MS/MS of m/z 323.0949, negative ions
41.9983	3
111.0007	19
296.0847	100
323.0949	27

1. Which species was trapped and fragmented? [M-H]-
2. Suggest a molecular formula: C19H17ClN2O
3. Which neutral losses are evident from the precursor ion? CHN (hydrogen cyanide) to 296.0847
4. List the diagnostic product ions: 41.9983 = cyanate
5. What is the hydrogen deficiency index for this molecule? 12
6. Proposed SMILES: N#CC1(c2ccc(NC(=O)c3ccc(Cl)cc3)cc2)CCCC1
7. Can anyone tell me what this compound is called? 4-chloro-N-[4-(1-cyanocyclopentyl)phenyl]benzamide
8. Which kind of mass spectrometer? Orbitrap ID-X, MSn scans merged into one pseudo-MS2
9. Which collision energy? stepped or merged NCE 20/30/40/60
